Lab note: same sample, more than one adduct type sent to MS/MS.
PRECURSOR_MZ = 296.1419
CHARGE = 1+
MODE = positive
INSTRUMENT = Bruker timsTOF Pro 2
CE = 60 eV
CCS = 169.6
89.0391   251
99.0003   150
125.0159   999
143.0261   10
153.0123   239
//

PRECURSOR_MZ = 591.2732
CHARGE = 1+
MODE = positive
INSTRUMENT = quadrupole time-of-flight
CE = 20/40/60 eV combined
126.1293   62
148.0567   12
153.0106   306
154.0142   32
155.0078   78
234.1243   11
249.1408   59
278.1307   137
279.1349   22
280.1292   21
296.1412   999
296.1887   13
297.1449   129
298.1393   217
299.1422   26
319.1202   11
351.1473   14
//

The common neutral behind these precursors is 295.1346 from 296.1419 as [M+H]+; 295.1330 from 591.2732 as [2M+H]+.
FORMULA: C16H22ClNO2
FRAGMENTS: from the [2M+H]+ precursor, 296.1412 C16H23ClNO2+; 278.1307 C16H21ClNO+; 153.0106 C8H6ClO+; 126.1293 C8H16N+
SMILES: Cc1cc(C(=O)N2CCC(O)CC(C)(C)C2)ccc1Cl
